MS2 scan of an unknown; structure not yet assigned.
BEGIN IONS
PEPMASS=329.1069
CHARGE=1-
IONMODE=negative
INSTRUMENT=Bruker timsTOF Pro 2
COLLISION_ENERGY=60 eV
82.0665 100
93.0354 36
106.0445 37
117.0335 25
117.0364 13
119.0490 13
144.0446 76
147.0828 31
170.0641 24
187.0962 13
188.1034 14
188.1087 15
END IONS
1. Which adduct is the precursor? [M-H]-
2. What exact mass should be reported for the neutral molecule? 330.1150
3. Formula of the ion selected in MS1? C16H17N4O2S-
4. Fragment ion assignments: 119.0490 C8H7O-, 117.0335 C8H5O-, 82.0665 C5H8N-
5. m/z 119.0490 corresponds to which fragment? C8H7O-
6. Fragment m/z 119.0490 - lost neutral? C8H10N4OS
7. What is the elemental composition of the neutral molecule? C16H18N4O2S
8. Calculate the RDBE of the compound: 10
9. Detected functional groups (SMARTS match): urea, benzene ring, furan
10. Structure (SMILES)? CCN(C(=O)Nc1nnc(C)s1)C(C)c1cc2ccccc2o1
11. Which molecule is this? 3-[1-(1-benzofuran-2-yl)ethyl]-3-ethyl-1-(5-methyl-1,3,4-thiadiazol-2-yl)urea
